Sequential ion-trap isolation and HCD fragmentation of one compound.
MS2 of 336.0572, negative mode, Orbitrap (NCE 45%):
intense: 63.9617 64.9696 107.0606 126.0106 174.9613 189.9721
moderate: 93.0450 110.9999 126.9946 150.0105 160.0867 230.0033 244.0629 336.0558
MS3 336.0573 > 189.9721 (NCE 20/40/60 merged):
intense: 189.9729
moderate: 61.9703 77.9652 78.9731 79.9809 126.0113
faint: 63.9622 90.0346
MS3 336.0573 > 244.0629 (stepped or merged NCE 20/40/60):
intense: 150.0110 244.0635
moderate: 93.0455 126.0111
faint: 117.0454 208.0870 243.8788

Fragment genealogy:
C15H15ClN3O2S- -(C9H10N2)-> C6H5ClNO2S-
By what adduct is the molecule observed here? [M-H]-. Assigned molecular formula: C15H16ClN3O2S. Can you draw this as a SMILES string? c1ccnc(N2CCC(NS(=O)(=O)c3cccc(Cl)c3)C2)c1.
